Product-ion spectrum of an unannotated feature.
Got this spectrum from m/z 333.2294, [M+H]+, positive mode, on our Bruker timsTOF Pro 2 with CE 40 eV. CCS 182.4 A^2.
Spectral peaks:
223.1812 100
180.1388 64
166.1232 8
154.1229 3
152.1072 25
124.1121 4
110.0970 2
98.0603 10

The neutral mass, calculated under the [M+H]+ assumption, is 333.2294 - 1.0073 = 332.2221 Da.
Got 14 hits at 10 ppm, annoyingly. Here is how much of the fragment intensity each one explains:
C11H28N10S +0.6 ppm, 100%
C18H28N4O2 +2.7 ppm, 100%
C13H29ClN8 +5.3 ppm, 100%
In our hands C18H28N4O2 and C11H28N10S covered the product ions equally; we went with C18H28N4O2 (+2.7 ppm, RDBE 7).
Annotated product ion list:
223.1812 C13H23N2O+, loss of C5H6N2O
180.1388 C11H18NO+, loss of C7H11N3O
166.1232 C10H16NO+, loss of C8H13N3O
152.1072 C9H14NO+, loss of C9H15N3O
124.1121 C8H14N+, loss of C10H15N3O2
98.0603 C5H8NO+, loss of C13H21N3O
Fragment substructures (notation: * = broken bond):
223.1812 *C(C)N1CCC(CC(=O)N2CCCC2)CC1
180.1388 *CCC(CC*)CC(=O)N1CCCC1
124.1121 *CC1CCN(C(*)C)CC1
98.0603 *C(=O)N1CCCC1
Record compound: 2-{1-[1-(4-hydroxy-6-methylpyrimidin-2-yl)ethyl]piperidin-4-yl}-1-(pyrrolidin-1-yl)ethan-1-one [C18H28N4O2] CC(c1nc(C)cc(O)n1)N1CCC(CC(=O)N2CCCC2)CC1
